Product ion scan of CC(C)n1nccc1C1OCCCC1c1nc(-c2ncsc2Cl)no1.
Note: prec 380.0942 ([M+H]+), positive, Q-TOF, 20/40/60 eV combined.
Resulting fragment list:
380.0952[100] (C16H19ClN5O2S+)
338.0478[60] (C13H13ClN5O2S+)
133.0768[53] (C8H9N2+)
159.9737[23] (C4H3ClN3S+)
161.0717[20]
106.0658[17] (C7H8N+)
81.0459[16] (C4H5N2+)
107.0615[15]
179.0822[15]
320.0374[14] (C13H11ClN5OS+)
270.0105[8] (C10H9ClN3O2S+)
80.0504[7] (C5H6N+)
